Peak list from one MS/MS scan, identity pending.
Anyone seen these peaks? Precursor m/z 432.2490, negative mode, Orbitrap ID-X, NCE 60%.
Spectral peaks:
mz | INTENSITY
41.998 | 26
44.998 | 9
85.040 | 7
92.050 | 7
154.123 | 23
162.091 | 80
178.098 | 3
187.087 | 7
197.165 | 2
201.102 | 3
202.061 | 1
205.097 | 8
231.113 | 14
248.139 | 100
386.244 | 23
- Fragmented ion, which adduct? [M+HCOO]-
- What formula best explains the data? C22H33N3O3
- Structure, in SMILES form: CC(C)C(=O)Nc1ccc(C(=O)NCCNC(=O)CCC2CCCCC2)cc1
